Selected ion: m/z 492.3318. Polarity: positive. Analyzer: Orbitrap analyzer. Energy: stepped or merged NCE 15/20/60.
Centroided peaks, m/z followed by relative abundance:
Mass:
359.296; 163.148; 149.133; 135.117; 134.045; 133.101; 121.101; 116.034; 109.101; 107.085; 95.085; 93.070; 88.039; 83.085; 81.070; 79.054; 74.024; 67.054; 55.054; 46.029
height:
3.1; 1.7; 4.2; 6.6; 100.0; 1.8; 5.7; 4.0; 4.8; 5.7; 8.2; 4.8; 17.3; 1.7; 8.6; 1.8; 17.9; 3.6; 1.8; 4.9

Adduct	[M+H]+
Formula	C28H45NO6
Name	alpha-2,3-sialyltransferase-IN-1
Smiles	CC(CCC(=O)O)C1CCC2C3CCC4CC(OC(=O)C(N)CC(=O)O)CCC4(C)C3CCC12C
